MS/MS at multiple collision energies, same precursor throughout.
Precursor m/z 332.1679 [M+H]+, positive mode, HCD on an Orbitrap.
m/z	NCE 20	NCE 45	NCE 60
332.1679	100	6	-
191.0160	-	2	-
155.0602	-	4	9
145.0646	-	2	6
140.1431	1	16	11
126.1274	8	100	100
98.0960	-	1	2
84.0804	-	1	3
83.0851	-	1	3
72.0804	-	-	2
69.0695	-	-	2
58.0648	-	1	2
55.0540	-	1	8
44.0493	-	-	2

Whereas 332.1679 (C19H26NO2S+) is the most intense fragment under gentle conditions, 126.1274 (C8H16N+) prevails under harsh ones.
Q: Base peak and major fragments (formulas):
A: 140.1431 C9H18N+; 126.1274 C8H16N+
Q: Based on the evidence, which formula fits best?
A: C19H25NO2S
Q: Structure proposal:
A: CC1CCCN(C(C)CS(=O)(=O)c2ccc3ccccc3c2)C1
